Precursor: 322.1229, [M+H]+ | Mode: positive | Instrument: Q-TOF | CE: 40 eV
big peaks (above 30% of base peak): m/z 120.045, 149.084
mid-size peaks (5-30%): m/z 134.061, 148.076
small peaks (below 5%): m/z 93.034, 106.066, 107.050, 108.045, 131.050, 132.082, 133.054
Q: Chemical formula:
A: C15H19N3O3S
Q: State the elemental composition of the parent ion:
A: C15H20N3O3S+
Q: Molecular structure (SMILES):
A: CC1CN(S(=O)(=O)c2c[nH]c(C(C)C)n2)c2ccccc2O1
Q: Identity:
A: 2-methyl-4-{[2-(propan-2-yl)-1H-imidazol-4-yl]sulfonyl}-3,4-dihydro-2H-1,4-benzoxazine
